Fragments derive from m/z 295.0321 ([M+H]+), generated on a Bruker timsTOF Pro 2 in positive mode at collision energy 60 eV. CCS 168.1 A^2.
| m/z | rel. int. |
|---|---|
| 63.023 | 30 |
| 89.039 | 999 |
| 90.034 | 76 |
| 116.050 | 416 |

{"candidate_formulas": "C12H16Cl2O2S (+0.1 ppm), C11H10N4O2S2 (+1.0 ppm), C8H8F2N4O4S (+4.7 ppm), C18H11ClS (-7.4 ppm), C13H8F2N2O2S (-8.9 ppm); 76 CHNOPSFCl formulas within 10 ppm", "formula": "C11H10N4O2S2", "smiles": "Cc1nnc(NS(=O)(=O)c2ccc(CC#N)cc2)s1"}
